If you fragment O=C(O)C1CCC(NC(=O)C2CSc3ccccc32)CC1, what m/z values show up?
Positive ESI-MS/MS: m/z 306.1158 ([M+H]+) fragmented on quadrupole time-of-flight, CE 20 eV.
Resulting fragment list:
strong (>30%): 135.027 180.048 306.115
medium (5-30%): 81.070 109.065 127.076 137.023 144.102
weak (<5%): 260.109
Collision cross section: 174.8
